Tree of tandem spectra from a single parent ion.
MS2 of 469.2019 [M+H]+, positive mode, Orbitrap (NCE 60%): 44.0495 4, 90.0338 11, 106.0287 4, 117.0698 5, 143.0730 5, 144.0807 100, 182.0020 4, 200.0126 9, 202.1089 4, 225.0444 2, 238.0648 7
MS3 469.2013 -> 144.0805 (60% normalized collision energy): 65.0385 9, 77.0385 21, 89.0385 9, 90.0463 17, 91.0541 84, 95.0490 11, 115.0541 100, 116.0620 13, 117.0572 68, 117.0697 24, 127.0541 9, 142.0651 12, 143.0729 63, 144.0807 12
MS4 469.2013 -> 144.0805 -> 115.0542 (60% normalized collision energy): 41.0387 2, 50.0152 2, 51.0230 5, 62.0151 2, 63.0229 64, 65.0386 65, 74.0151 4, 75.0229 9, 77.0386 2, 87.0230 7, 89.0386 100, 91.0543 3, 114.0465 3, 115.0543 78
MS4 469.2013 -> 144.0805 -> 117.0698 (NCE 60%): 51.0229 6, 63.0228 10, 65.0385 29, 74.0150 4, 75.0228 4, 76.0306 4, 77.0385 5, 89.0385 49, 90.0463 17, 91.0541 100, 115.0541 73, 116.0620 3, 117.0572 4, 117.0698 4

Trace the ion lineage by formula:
C23H29N6O3S+ -(C13H19N5O3S)-> C10H10N+ -(CH3N)-> C9H7+
C23H29N6O3S+ -(C13H19N5O3S)-> C10H10N+ -(CHN)-> C9H9+
Formula: C23H28N6O3S
Smiles: CCC(C)n1nnc2cc(S(=O)(=O)N(C)CC(=O)NCCc3c[nH]c4ccccc34)ccc21
